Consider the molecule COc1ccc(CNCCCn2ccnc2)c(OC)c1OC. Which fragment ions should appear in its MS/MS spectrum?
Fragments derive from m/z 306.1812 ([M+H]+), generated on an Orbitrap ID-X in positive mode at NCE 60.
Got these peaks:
mz: [91.0538, 123.0800, 135.0436, 136.0514, 151.0385, 165.0543, 166.0621, 181.0856]
intensity: [9, 3, 3, 23, 5, 4, 100, 13]
